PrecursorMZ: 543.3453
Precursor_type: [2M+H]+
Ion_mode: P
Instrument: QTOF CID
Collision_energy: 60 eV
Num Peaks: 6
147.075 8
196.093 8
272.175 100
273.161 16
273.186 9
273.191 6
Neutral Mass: 271.1685
Formula: C16H21N3O
Fragments: 272.175 C16H22N3O+
